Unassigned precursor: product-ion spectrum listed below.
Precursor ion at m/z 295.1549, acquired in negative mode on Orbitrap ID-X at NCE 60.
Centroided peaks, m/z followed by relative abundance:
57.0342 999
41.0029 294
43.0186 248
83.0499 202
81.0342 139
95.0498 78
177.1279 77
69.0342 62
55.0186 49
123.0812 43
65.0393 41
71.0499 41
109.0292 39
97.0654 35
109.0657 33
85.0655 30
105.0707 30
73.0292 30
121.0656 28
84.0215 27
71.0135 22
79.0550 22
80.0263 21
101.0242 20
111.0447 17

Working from [M-H]-: M = 295.1549 + 1.0073 = 296.1622 Da.
Neutral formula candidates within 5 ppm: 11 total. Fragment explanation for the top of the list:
C14H26F2O2S +0.1 ppm, 93%
C16H24O5 -0.7 ppm, 100%
C17H25FOS +3.9 ppm, 94%
C9H21FN6O4 +4.5 ppm, 96%
Top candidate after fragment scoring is C16H24O5 at -0.7 ppm with RDBE 5.
Explaining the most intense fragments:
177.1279 C12H17O-, loss of C4H6O4
95.0498 C6H7O-, loss of C10H16O4
83.0499 C5H7O-, loss of C11H16O4
81.0342 C5H5O-, loss of C11H18O4
69.0342 C4H5O-, loss of C12H18O4
57.0342 C3H5O-, loss of C13H18O4
55.0186 C3H3O-, loss of C13H20O4
43.0186 C2H3O-, loss of C14H20O4
41.0029 C2HO-, loss of C14H22O4
Which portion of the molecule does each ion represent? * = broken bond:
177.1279 *C1CC(*)C(C=CCCCC(C)=O)C1
95.0498 *C=CCCCC(*)=O
83.0499 *CCCC(C)=O
81.0342 *C1CC(O)CC1*
Result: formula C16H24O5, SMILES CC(=O)CCCC=CC1CC(O)CC1C(O)C=CC(=O)O
